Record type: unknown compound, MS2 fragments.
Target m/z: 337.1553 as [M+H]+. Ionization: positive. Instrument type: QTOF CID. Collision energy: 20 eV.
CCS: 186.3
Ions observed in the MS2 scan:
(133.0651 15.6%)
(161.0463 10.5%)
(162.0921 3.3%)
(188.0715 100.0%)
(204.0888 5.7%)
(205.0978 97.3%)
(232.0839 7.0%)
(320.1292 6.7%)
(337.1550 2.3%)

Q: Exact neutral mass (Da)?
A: 336.1474
Q: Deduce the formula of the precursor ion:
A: C20H21N2O3+
Q: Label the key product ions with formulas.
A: 205.0978 C11H13N2O2+, 188.0715 C11H10NO2+, 133.0651 C9H9O+
Q: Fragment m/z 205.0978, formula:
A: C11H13N2O2+
Q: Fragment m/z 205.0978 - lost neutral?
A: C9H8O
Q: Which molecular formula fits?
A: C20H20N2O3
Q: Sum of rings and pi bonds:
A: 12
Q: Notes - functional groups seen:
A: amide; lactam; alcohol; benzene ring
Q: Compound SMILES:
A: c12ccccc1CC(O)C2NC(=O)c1ccc(N2CCCC2=O)cc1
